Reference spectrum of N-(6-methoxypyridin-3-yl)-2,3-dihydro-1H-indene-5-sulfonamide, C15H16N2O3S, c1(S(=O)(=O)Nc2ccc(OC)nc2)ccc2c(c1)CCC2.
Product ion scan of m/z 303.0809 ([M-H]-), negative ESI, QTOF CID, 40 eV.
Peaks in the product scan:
strong | 181.0328 [C9H9O2S-]
medium | 117.0716 [C9H9-],288.0579 [C14H12N2O3S-]
weak | 63.9633 [O2S-]
